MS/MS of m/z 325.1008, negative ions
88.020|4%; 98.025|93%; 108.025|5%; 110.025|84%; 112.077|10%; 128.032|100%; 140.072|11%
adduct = [M-H]-
formula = C15H16F2N2O4
smiles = O=C(O)CCCNC(=O)C1CC(=O)N(c2cc(F)cc(F)c2)C1
instrument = Bruker timsTOF Pro 2
collision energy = 40 eV
ccs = 171.4
